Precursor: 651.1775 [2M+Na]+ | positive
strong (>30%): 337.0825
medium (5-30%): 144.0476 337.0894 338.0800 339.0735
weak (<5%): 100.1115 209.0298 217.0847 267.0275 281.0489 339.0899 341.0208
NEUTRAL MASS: 314.0936
FORMULA: C13H18N2O5S
RDBE: 6
SMILES: COc1ccc(S(=O)(=O)NCC2CCOC2)cc1C(N)=O
NAME: 2-methoxy-5-{[(oxolan-3-yl)methyl]sulfamoyl}benzamide
INSTRUMENT: Bruker timsTOF Pro 2
COLLISION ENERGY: 60 eV
CCS: 237.2
